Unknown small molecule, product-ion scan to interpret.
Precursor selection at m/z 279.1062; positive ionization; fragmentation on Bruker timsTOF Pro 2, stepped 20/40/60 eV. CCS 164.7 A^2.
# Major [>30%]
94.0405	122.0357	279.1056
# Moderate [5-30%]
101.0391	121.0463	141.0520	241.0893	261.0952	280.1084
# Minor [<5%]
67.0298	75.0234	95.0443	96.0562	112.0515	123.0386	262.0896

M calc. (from [M+H]+): 279.1062 - 1.0073 = 278.0989 Da
26 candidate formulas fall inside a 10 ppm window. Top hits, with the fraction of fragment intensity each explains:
C10H13F3N4O2 -0.5 ppm, 77%
C13H12F2N4O +3.6 ppm, 87%
C10H16F2N4OS -8.5 ppm, 77%
On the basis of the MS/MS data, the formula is C13H12F2N4O (+3.6 ppm; 9 rings and double bonds).
Fragment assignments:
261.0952 C13H11F2N4+, loss of water (H2O)
141.0520 C8H7F2+, loss of C5H6N4O
122.0357 C5H4N3O+, loss of C8H9F2N
101.0391 C8H5+, loss of C5H8F2N4O
94.0405 C4H4N3+, loss of C9H9F2NO
Result: 3-amino-N-[2-(3,5-difluorophenyl)ethyl]pyrazine-2-carboxamide | C13H12F2N4O | Nc1nccnc1C(=O)NCCc1cc(F)cc(F)c1
